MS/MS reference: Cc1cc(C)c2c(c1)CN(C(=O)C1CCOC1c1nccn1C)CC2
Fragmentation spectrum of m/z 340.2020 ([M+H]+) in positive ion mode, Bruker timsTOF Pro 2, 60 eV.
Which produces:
moz: 97.029 i: 21.6, moz: 105.071 i: 42.6, moz: 109.041 i: 24.4, moz: 111.056 i: 48.9, moz: 115.055 i: 27.7, moz: 117.071 i: 21.7, moz: 120.069 i: 17.8, moz: 128.063 i: 47.0, moz: 129.071 i: 33.8, moz: 130.075 i: 100.0, moz: 133.077 i: 42.5, moz: 143.086 i: 22.1, moz: 144.083 i: 20.3, moz: 145.099 i: 67.7, moz: 154.066 i: 23.3, moz: 155.074 i: 48.1, moz: 158.061 i: 24.5, moz: 170.097 i: 79.5, moz: 173.084 i: 85.4, moz: 179.082 i: 17.4
